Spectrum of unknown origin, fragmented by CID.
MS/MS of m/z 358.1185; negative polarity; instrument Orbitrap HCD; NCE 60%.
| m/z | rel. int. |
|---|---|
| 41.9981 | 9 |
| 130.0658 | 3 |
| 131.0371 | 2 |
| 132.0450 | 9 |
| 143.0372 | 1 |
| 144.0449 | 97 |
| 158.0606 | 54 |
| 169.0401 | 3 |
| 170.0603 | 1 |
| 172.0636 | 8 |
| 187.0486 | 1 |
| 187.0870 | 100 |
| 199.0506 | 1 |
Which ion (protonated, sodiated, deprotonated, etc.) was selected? [M-H]-. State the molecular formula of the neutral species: C21H17N3O3. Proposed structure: O=C(c1c[nH]c(=O)c2ccccc12)N1CCC2(C1)C(=O)Nc1ccccc12.
